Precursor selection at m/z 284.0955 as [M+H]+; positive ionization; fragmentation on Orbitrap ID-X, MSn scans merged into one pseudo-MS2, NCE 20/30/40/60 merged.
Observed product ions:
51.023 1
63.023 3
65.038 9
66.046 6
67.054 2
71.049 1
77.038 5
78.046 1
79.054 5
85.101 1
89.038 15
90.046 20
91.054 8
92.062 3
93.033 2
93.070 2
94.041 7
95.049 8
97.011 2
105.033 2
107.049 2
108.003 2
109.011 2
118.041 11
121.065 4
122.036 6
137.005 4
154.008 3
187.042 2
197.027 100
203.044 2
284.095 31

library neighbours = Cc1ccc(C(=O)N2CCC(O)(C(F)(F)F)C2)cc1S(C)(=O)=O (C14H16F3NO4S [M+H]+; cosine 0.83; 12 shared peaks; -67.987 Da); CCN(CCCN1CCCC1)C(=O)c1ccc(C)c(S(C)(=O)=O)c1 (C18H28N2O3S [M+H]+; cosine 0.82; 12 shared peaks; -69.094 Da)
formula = C13H17NO4S
precursor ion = C13H18NO4S+
smiles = Cc1ccc(C(=O)NC2CCOC2)cc1S(C)(=O)=O
